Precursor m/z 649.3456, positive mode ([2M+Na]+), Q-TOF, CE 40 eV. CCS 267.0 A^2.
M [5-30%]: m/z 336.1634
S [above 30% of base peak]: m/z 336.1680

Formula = C18H23N3O2
Fragments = 336.1680 C18H23N3NaO2+
